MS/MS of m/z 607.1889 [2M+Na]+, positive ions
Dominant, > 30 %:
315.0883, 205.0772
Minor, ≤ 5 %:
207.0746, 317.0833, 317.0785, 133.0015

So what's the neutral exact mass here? 292.0994
What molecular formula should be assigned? C13H16N4O2S
Give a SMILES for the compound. c12nc(C)sc1CCCC2CNC(=O)Nc1ccon1
Library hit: 3-[(2-methyl-4,5,6,7-tetrahydro-1,3-benzothiazol-4-yl)methyl]-1-(1,2-oxazol-3-yl)urea
Instrument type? Bruker timsTOF Pro 2
Collision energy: stepped 20/40/60 eV
CCS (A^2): 249.2
